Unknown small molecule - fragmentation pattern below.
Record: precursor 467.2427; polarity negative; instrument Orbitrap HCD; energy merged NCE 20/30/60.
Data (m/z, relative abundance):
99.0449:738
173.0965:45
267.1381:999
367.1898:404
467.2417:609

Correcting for [M-H]-, the parent compound comes out at 467.2427 + 1.0073 = 468.2500 Da.
We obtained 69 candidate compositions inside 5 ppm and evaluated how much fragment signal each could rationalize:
C22H37N4O5P -0.4 ppm, 100%
C21H33FN6O5 +0.7 ppm, 100%
C28H36O6 -2.6 ppm, 100%
Coverage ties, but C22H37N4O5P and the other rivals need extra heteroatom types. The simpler C28H36O6 is right (-2.6 ppm; RDBE 11).
Diagnostic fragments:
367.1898 C23H27O4-, loss of C5H8O2
267.1381 C18H19O2-, loss of C10H16O4
173.0965 C12H13O-, loss of C16H22O5
99.0449 C5H7O2-, loss of C23H28O4
The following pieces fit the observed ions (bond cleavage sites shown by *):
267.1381 *Oc1ccc(C2(c3ccc(O*)cc3)CCCCC2)cc1
We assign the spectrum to clinofibrate, formula C28H36O6, SMILES O(c1ccc(C2(c3ccc(OC(C)(CC)C(=O)O)cc3)CCCCC2)cc1)C(C)(CC)C(=O)O.
Ontology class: Diphenylmethanes
